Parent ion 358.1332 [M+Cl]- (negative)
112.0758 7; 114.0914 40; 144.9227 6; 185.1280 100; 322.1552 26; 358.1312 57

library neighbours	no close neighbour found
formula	C16H22FN3O3
precursor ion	C16H22ClFN3O3-
fragments	322.1552 C16H21FN3O3-; 185.1280 C9H17N2O2-; 114.0914 C6H12NO-; 112.0758 C6H10NO-
groups	urea; carbamate; benzene ring; aryl fluoride
smiles	N(C(=O)OC1CCCC(NC(=O)NCC)C1)c1ccc(F)cc1
instrument	Orbitrap ID-X
collision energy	NCE 15/20/60 merged
